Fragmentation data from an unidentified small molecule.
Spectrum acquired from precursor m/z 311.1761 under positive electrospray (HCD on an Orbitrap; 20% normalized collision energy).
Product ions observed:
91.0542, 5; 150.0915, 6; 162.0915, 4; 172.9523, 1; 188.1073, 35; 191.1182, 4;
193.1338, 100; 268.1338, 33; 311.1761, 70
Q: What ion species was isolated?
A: [M+H]+
Q: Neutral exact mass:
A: 310.1681
Q: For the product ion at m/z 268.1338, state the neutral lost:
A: C2H5N
Q: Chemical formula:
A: C19H22N2O2
Q: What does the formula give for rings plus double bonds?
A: 10
Q: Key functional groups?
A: amide, methoxy, aniline nitrogen, benzene ring, piperazine
Q: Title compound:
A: PTGR2-IN-1
Q: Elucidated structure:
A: COc1ccccc1N1CCN(C(=O)Cc2ccccc2)CC1
